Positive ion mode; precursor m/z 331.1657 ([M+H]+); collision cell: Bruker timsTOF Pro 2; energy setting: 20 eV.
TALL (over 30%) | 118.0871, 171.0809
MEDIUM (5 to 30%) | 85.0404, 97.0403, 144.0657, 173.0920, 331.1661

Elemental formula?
C18H22N2O4
SMILES:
COc1ccc2ccccc2c1CNC(=O)NCC1OCCCO1
Assigned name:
1-[(1,3-dioxan-2-yl)methyl]-3-[(2-methoxynaphthalen-1-yl)methyl]urea
